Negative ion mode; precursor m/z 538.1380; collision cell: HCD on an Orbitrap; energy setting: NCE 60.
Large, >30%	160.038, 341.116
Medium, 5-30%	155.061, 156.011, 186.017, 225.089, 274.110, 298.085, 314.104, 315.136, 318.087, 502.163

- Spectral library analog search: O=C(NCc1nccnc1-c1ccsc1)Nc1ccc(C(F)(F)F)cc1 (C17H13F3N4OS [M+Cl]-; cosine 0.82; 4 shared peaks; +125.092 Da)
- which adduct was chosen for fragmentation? [M+Cl]-
- Neutral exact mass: 503.1681
- Possible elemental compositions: C26H20F3N7O (+0.9 ppm), C33H23F2NO2 (-2.2 ppm), C14H30ClF4N7O4S (-3.7 ppm); 183 CHNOPSFCl formulas within 5 ppm
- Based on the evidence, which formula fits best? C26H20F3N7O
- Proposed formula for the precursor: C26H20ClF3N7O-
- Mass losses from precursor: ClH (hydrogen chloride) to 502.163
- Identify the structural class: Anilides
- Functional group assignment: amide, aniline nitrogen, benzene ring, pyridine, pyrazole, pyrimidine, trifluoromethyl
- Proposed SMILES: Cc1ccc(C(=O)Nc2cccc(C(F)(F)F)c2)cc1Nc1nc(-c2cccnc2)nc2c1cnn2C
- Compound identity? NVP-BHG712
